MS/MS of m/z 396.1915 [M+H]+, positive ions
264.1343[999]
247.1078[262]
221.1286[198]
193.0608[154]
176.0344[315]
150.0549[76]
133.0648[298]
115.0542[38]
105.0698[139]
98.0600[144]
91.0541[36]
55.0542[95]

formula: C22H25N3O4
rdbe: 12
smiles: COc1ccc(C(=O)N2CCCC2)cc1NC(=O)NC1c2ccccc2CC1O
instrument: Orbitrap ID-X
collision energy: NCE 15/20/30/60 merged
